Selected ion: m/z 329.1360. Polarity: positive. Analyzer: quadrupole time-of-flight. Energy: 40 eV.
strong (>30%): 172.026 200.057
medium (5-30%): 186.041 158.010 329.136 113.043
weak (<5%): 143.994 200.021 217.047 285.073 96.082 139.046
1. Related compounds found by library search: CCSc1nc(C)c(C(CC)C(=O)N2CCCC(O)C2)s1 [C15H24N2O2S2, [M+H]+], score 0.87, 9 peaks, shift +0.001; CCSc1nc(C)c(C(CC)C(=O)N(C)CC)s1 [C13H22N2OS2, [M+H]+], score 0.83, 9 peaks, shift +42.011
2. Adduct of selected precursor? [M+H]+
3. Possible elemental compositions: C13H25ClO7 (-0.5 ppm), C15H24N2O2S2 (+2.4 ppm), C14H21ClN4O3 (-4.6 ppm), C9H18F2N6O5 (-5.9 ppm), C13H13FN10 (-6.5 ppm); 57 CHNOPSFCl formulas within 10 ppm
4. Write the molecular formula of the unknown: C15H24N2O2S2
5. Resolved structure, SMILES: C(C)Sc1nc(C)c(C(CC)C(=O)NCC(O)C2CC2)s1
